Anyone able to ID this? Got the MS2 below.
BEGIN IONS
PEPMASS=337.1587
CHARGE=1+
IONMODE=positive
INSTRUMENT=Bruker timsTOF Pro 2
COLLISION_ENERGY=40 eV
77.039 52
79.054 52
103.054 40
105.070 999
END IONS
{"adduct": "[M+H]+", "formula": "C17H24N2O3S", "groups": "amide, tertiary amine, benzene ring, piperazine", "smiles": "Cc1cccc(CN2CCN(C(=O)C3CCS(=O)(=O)C3)CC2)c1"}
